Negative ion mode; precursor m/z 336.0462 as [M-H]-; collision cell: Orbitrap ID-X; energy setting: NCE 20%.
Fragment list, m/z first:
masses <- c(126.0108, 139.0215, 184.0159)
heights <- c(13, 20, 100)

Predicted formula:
C16H16ClNO3S
Can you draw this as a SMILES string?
CC(=O)c1ccc(CCNC(=O)COc2ccc(Cl)cc2)s1
